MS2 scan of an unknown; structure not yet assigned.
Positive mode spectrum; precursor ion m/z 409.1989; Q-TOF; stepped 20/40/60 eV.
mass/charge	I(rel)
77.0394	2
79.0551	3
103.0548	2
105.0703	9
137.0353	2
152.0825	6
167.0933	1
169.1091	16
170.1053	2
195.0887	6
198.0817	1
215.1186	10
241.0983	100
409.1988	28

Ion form [M+H]+; neutral M computed as 409.1989 - 1.0073 = 408.1916.
We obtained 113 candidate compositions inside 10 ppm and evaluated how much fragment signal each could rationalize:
C18H25FN6O4 -1.2 ppm, 100%
C12H26FN10O3P +1.3 ppm, 100%
C21H24N6O3 +1.6 ppm, 100%
C19H29N4O4P -2.5 ppm, 100%
C13H28N8O5S +3.2 ppm, 94%
Fragment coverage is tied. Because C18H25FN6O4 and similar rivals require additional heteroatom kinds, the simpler C21H24N6O3 is chosen (+1.6 ppm; RDBE 13).
Proposed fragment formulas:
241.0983 C14H13N2O2+, loss of C7H12N4O
215.1186 C13H15N2O+, loss of C8H10N4O2
195.0887 C8H11N4O2+, loss of C13H14N2O
169.1091 C7H13N4O+, loss of C14H12N2O2
152.0825 C7H10N3O+, loss of C14H15N3O2
105.0703 C8H9+, loss of C13H16N6O3
79.0551 C6H7+, loss of C15H18N6O3
Fragments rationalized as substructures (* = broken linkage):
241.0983 *C(=O)Nc1ccc(Oc2ccc(C)c(C)c2)nc1
215.1186 *Nc1ccc(Oc2ccc(C)c(C)c2)nc1
195.0887 *C(=O)N1CCC(c2nc(=O)[nH][nH]2)CC1
169.1091 *N1CCC(c2nc(=O)[nH][nH]2)CC1
Everything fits Cc1ccc(Oc2ccc(NC(=O)N3CCC(c4nc(=O)[nH][nH]4)CC3)cn2)cc1C, a C21H24N6O3 molecule.
